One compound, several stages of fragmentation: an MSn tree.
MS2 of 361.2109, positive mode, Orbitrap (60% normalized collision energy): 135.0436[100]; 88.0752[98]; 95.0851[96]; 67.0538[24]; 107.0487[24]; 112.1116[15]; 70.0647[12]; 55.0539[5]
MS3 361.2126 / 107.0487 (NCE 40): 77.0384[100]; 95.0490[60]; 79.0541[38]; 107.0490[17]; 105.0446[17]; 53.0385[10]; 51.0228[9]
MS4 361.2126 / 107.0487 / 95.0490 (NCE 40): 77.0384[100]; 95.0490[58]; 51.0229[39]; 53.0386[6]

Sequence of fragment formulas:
C20H29N2O4+, minus C13H22N2O3 gives C7H7O+, minus C gives C6H7O+
1. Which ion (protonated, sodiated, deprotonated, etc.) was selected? [M+H]+
2. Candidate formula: C20H28N2O4
3. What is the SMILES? O=C(NCC1(N2CCOCC2)CCCCC1)C1COc2ccccc2O1
